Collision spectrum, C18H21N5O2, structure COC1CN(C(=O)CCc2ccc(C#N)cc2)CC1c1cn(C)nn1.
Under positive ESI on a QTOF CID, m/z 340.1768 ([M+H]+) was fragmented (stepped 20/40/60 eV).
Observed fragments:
80.050:0.06 [C5H6N+];82.066:0.06 [C5H8N+];94.066:0.11 [C6H8N+];96.081:0.04 [C6H10N+];103.055:0.08 [C8H7+];107.061:0.09 [C6H7N2+];108.069:0.26 [C6H8N2+];111.069:0.05;123.093:0.06;124.077:0.04 [C7H10NO+];
126.092:0.10 [C7H12NO+];130.066:0.15 [C9H8N+];151.099:0.05 [C7H11N4+];183.125:1.00 [C8H15N4O+];322.167:0.02 [C18H20N5O+];340.177:0.57 [C18H22N5O2+]
CCS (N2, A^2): 169.6
